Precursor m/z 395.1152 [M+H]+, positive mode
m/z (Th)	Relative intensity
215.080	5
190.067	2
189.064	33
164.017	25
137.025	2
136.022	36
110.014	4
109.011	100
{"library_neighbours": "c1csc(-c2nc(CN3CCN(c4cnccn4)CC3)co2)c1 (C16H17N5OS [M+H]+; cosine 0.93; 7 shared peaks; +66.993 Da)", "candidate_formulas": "C18H17F3N4OS (+1.0 ppm), C21H11FN8 (-2.9 ppm), C21H16F2N4S (+3.9 ppm), C15H21ClF2N4O2S (+9.5 ppm); 180 CHNOPSFCl formulas within 10 ppm", "formula": "C18H17F3N4OS", "smiles": "FC(F)(F)c1ccnc(N2CCN(Cc3coc(-c4cccs4)n3)CC2)c1", "instrument": "Bruker timsTOF Pro 2", "collision_energy": "40 eV", "ccs": "193.5"}
